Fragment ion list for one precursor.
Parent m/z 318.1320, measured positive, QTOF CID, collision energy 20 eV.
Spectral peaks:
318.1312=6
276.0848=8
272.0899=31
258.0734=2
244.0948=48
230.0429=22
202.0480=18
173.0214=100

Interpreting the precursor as [M+H]+ gives M = 318.1320 - 1.0073, i.e. 317.1247 Da.
Formula: C15H18F3NO3, +2.7 ppm, RDBE 6 (one of 46 candidates at 10 ppm).
Breaking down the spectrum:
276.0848 C12H13F3NO3+, loss of propene (C3H6)
272.0899 C13H13F3NO2+, loss of ethanol (C2H6O)
244.0948 C12H13F3NO+, loss of C3H6O2
230.0429 C10H7F3NO2+, loss of C5H12O
202.0480 C9H7F3NO+, loss of C6H12O2
173.0214 C8H4F3O+, loss of C7H15NO2
Q: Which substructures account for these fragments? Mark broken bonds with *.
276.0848 *N(CC(=O)OCC)C(=O)c1ccc(C(F)(F)F)cc1
272.0899 *C(=O)CN(C(=O)c1ccc(C(F)(F)F)cc1)C(C)C
244.0948 *CN(C(=O)c1ccc(C(F)(F)F)cc1)C(C)C
230.0429 *C(=O)CN(*)C(=O)c1ccc(C(F)(F)F)cc1
Identity: ethyl 2-[N-(propan-2-yl)-1-[4-(trifluoromethyl)phenyl]formamido]acetate, C15H18F3NO3, structure CCOC(=O)CN(C(=O)c1ccc(C(F)(F)F)cc1)C(C)C.
